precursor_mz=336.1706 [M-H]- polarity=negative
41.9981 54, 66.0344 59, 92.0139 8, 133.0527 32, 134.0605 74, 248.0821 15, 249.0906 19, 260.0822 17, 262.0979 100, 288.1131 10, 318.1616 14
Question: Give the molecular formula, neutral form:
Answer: C20H23N3O2
Question: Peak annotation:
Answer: 288.1131 C18H14N3O-, 262.0979 C16H12N3O-, 260.0822 C16H10N3O-, 248.0821 C15H10N3O-, 134.0605 C8H8NO-, 133.0527 C8H7NO-, 66.0344 C4H4N-, 41.9981 CNO-
Question: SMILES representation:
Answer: O=C(c1ccc(C2CC2)[nH]c1=O)N1CCCCCC1c1ccncc1
Question: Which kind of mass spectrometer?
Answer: Orbitrap ID-X
Question: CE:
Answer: 60% (normalized)
